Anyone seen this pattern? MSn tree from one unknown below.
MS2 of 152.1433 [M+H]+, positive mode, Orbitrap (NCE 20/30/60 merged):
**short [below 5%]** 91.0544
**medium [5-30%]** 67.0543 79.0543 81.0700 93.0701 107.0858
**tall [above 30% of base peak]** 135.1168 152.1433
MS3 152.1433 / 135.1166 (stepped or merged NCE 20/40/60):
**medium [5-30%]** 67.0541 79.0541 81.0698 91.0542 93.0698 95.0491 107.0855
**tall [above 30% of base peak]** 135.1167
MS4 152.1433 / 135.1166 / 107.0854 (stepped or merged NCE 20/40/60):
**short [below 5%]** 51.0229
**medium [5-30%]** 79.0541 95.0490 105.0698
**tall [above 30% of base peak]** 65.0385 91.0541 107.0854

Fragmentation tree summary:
C10H18N+, minus H3N gives C10H15+, minus C2H4 gives C8H11+
Formula	C10H17N
Class	Amines
Smiles	NC12CC3CC(CC(C3)C1)C2
Name	amantadine
